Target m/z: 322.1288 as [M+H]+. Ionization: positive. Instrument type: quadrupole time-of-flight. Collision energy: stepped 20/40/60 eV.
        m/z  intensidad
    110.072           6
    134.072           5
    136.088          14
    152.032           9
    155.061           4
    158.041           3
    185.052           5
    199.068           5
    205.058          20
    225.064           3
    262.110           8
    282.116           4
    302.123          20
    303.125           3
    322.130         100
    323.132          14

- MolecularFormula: C15H14F3N5
- Structure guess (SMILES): Cc1nc2n(n1)CC(Nc1cc(C#N)ccc1C(F)(F)F)CC2
